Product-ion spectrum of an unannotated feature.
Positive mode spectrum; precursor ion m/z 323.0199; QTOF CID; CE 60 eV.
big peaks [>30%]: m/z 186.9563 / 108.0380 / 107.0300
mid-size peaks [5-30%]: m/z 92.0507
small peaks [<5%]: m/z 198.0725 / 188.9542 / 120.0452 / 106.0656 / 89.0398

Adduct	[M+H]+
Precursor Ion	C14H13BrFN2O+
Fragments	186.9563 C7H5BrF+; 108.0380 C7H5F+; 107.0300 C7H4F+
Formula	C14H12BrFN2O
Rdbe	9
Smiles	NC(=O)c1cccc(NCc2c(F)cccc2Br)c1
